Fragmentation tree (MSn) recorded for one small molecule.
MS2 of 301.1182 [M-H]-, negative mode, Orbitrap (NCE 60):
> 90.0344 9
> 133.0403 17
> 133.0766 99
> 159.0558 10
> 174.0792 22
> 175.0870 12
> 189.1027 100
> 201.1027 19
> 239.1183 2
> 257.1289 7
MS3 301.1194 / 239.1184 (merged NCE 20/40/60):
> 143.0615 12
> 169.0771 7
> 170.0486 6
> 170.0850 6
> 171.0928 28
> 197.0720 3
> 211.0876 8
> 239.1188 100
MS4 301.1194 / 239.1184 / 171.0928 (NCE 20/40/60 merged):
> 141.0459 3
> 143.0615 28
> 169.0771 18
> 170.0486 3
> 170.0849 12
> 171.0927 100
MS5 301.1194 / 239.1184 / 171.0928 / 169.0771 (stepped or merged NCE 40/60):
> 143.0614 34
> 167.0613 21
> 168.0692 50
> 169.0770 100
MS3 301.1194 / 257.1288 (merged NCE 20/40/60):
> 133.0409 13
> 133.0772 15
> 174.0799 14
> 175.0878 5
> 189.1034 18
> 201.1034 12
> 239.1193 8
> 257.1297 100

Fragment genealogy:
C16H17N2O4-, minus CH2O3 gives C15H15N2O-, minus C4H4O gives C11H11N2-, minus H2 gives C11H9N2-
C16H17N2O4-, minus CO2 gives C15H17N2O2-
FORMULA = C16H18N2O4
SMILES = O=C1CCCCN1c1cccc(NC(=O)C2(C(=O)O)CC2)c1
